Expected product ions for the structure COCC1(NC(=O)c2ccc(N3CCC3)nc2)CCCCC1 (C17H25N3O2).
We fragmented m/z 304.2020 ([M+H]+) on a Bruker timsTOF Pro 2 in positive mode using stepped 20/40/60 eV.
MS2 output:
304.2040 : 100 C17H26N3O2+, 276.1717 : 9 C15H22N3O2+, 178.0984 : 14 C9H12N3O+, 150.0672 : 54 C7H8N3O+, 133.0405 : 9 C7H5N2O+, 121.0403 : 7 C6H5N2O+, 105.0452 : 3 C6H5N2+, 78.0342 : 4 C5H4N+
CCS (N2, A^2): 182.8
